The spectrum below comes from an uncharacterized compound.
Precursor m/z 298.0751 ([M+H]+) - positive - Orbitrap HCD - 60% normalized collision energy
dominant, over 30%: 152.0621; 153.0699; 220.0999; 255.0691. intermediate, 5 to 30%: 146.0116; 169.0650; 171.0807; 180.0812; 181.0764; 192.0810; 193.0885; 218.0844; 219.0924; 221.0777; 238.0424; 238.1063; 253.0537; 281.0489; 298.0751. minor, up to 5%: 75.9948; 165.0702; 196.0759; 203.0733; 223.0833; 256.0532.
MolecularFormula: C16H12ClN3O. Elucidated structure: Nc1nc(=O)n(-c2cccc(-c3ccccc3)c2)cc1Cl.
